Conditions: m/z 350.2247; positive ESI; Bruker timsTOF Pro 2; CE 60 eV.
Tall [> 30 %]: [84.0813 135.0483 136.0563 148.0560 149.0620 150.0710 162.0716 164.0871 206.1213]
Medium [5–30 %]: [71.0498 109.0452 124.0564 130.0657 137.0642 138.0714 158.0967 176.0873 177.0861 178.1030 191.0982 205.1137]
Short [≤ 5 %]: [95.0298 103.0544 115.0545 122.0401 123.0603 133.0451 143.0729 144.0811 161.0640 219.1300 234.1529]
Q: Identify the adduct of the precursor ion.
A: [M+H]+
Q: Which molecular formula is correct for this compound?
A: C19H28FN3O2
Q: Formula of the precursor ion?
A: C19H29FN3O2+
Q: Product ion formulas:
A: 162.0716 C10H9FN+; 148.0560 C9H7FN+; 84.0813 C5H10N+
Q: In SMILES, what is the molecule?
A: CCN1CCN(c2ccc(F)cc2C(C)NC(=O)C2CCCO2)CC1
